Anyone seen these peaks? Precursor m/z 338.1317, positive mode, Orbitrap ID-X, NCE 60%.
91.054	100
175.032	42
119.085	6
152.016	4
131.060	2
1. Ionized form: [M+H]+
2. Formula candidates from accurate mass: C18H21ClFNO2 (-0.2 ppm), C11H23N5O3S2 (+0.6 ppm), C19H19N3OS (-1.4 ppm); 29 CHNOPSFCl formulas within 5 ppm
3. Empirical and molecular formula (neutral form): C19H19N3OS
4. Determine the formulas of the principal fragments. 175.032 C9H7N2S+; 119.085 C9H11+; 91.054 C7H7+
5. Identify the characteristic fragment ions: 91.054 = benzyl/tropylium
6. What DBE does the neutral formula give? 12
7. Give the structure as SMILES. C(CC)(C(=O)NCc1nccnc1-c1cccs1)c1ccccc1
